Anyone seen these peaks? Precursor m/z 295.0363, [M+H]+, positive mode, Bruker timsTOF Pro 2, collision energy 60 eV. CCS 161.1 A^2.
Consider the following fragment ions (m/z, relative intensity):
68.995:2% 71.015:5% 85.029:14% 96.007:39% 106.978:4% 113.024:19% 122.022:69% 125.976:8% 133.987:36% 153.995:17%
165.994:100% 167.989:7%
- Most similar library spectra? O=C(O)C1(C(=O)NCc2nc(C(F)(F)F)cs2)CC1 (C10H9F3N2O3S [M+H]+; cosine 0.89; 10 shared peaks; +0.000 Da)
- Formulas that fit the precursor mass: C10H9F3N2O3S (+1.4 ppm), C8H16Cl2O7 (+5.8 ppm), C12H10N2O5S (-6.9 ppm), C11H8FN4O3P (-9.5 ppm); 71 CHNOPSFCl formulas within 10 ppm
- Formula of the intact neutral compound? C10H9F3N2O3S
- Formula, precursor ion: C10H10F3N2O3S+
- Assign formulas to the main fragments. 133.987 C4H2F2NS+, 113.024 C5H5O3+, 85.029 C4H5O2+, 71.015 C3H3O2+
- What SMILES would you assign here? FC(F)(F)c1csc(CNC(=O)C2CC2C(=O)O)n1
- Name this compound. 2-({[4-(trifluoromethyl)-1,3-thiazol-2-yl]methyl}carbamoyl)cyclopropane-1-carboxylic acid
